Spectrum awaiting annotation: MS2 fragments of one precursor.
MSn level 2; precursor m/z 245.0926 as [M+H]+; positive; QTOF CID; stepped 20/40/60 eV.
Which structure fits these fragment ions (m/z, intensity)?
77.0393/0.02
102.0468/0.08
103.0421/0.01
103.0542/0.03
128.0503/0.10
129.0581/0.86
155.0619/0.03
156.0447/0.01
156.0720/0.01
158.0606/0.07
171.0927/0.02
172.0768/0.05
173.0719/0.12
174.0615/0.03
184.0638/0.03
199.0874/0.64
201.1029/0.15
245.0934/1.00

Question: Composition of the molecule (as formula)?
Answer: C13H12N2O3
Question: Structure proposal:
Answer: CC(NC(=O)c1ccc2ncccc2c1)C(=O)O
